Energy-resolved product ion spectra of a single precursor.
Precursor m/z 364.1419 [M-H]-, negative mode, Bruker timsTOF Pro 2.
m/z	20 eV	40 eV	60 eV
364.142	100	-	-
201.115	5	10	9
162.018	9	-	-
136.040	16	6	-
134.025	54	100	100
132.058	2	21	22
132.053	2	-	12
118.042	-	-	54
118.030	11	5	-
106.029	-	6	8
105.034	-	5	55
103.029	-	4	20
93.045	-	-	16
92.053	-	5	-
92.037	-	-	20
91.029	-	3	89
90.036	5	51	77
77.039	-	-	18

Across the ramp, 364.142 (C19H18N5O3-) is the base peak at the low end and 134.025 (C7H4NO2-) at the high end.
formula: C19H19N5O3
smiles: O=C(Cc1ccccc1[N+](=O)[O-])N1CCCC(c2nnc3ccccn23)C1
